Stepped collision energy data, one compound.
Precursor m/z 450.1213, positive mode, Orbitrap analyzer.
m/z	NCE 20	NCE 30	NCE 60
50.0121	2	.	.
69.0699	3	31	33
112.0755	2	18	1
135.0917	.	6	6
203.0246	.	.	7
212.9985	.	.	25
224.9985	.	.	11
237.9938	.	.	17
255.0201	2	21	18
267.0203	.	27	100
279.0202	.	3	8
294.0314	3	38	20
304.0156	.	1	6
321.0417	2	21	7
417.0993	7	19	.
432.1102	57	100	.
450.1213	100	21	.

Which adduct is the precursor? [M+H]+
Deduce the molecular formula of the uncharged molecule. C19H21Cl2N7O2
Name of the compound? JAK/HDAC-IN-1
Identify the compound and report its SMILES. O=C(CCCCCn1cc(Nc2ncc(Cl)c(Nc3ccc(Cl)cc3)n2)cn1)NO
